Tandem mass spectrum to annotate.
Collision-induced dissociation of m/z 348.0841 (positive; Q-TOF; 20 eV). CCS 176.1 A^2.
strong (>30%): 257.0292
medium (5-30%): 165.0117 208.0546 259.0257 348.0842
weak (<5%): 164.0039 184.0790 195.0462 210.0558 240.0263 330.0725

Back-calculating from [M+H]+, 348.0841 - 1.0073 yields a neutral mass of 347.0768 Da.
Mass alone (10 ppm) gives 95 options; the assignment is C16H17N3O2S2, error +1.7 ppm, RDBE 10.
Working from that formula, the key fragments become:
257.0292 C9H11N3O2S2+, loss of C7H7
208.0546 C9H10N3OS+, loss of C7H8OS
165.0117 C7H5N2OS+, loss of C9H13NOS
Cleavage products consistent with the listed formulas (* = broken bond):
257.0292 *S(=O)CCNC(=O)Cc1cn2ccsc2n1
208.0546 *CCNC(=O)Cc1cn2ccsc2n1
165.0117 *C(=O)Cc1cn2ccsc2n1
Spectrum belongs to 2-{imidazo[2,1-b][1,3]thiazol-6-yl}-N-(2-phenylmethanesulfinylethyl)acetamide (C16H17N3O2S2); structure given as O=C(Cc1cn2ccsc2n1)NCCS(=O)Cc1ccccc1.
